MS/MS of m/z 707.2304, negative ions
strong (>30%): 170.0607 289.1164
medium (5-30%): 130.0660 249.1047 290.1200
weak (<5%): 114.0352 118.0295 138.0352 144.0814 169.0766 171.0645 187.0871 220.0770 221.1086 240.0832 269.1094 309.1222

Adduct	[2M-H]-
Neutral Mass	354.1191
Formula	C17H17F3N2O3
Precursor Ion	C34H33F6N4O6-
Groups	carboxylic acid; amide; benzene ring; indole; pyrrolidine; trifluoromethyl
Smiles	Cc1cc2ccccc2n1CC(=O)N1CCC(C(=O)O)(C(F)(F)F)C1
Instrument	Bruker timsTOF Pro 2
Collision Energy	60 eV
Ccs	245.1
